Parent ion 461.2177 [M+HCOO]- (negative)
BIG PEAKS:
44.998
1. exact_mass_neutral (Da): 416.2199
2. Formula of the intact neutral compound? C24H32O6
3. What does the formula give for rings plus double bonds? 9
4. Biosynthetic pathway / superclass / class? Terpenoids / Steroids / Bufadienolides
5. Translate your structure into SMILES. CC12CCC(O)CC1(O)CCC1C2CCC2(C)C(c3ccc(=O)oc3)C(O)C3OC132
6. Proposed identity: Desacetylcinobufotalin
7. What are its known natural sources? Bufo gargarizans, Bufo bufo
8. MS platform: Orbitrap ID-X
9. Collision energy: NCE 60
